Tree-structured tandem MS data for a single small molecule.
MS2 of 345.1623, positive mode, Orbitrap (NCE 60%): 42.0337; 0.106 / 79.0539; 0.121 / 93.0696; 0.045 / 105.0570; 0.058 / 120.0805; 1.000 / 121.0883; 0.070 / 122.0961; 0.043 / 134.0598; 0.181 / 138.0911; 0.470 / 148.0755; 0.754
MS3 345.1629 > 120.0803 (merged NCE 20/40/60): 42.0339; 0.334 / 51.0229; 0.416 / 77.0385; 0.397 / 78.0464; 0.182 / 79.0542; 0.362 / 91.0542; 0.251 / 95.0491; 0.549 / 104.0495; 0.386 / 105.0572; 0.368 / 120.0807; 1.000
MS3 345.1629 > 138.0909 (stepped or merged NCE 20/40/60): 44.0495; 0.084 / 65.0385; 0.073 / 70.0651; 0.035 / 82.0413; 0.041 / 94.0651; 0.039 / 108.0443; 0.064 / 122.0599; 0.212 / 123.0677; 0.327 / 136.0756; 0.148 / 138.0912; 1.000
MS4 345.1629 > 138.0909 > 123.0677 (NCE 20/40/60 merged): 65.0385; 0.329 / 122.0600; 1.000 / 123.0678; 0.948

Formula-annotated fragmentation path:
C19H25N2O2S+ -(C11H15NO2S)-> C8H10N+
{"adduct": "[M+H]+", "formula": "C19H24N2O2S", "smiles": "C1(CNC(=O)c2cccc(N(C)C)c2)(c2ccsc2)CCOCC1"}
